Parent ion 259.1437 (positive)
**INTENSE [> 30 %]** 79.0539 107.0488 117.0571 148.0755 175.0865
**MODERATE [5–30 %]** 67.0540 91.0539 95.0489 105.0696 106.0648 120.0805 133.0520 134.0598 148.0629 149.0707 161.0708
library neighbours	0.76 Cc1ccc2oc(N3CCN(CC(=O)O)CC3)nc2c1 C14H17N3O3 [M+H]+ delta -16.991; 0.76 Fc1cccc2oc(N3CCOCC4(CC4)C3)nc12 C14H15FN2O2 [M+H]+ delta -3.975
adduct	[M+H]+
formula	C15H18N2O2
smiles	Cc1cccc2nc(N3CCOCC4(CC4)C3)oc12
instrument	Orbitrap ID-X
collision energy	NCE 60
